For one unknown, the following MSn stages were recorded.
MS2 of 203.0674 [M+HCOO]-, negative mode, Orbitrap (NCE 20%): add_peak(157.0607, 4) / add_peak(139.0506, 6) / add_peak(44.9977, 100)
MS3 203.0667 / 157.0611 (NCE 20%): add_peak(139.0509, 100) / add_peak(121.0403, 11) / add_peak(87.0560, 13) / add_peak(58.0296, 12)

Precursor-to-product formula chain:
C7H11N2O5-, minus CH2O2 gives C6H9N2O3-
Question: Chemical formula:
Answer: C6H10N2O3
Question: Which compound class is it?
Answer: Carboxylic acids and derivatives / Amino acids, peptides, and analogues
Question: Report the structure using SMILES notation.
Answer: NC(=O)CN1CC(O)CC1=O
Question: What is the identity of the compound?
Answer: oxiracetam
